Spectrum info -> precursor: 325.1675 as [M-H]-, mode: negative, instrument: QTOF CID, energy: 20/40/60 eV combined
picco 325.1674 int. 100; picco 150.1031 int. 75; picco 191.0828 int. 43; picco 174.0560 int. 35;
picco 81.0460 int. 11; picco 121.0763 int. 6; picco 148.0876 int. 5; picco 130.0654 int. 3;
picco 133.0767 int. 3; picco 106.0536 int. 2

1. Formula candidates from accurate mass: C15H31FO2S2 (-0.5 ppm), C18H22N4O2 (+1.5 ppm), C17H26O6 (+5.6 ppm), C15H28F2O3S (+6.3 ppm), C13H28FN2O4P (-7.0 ppm); 34 CHNOPSFCl formulas within 10 ppm
2. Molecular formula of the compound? C18H22N4O2
3. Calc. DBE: 10
4. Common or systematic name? 2-methyl-N-{2-oxo-2-[3-(1H-pyrazol-5-yl)piperidin-1-yl]ethyl}benzamide
5. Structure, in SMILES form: N(CC(=O)N1CCCC(c2ccn[nH]2)C1)C(=O)c1ccccc1C
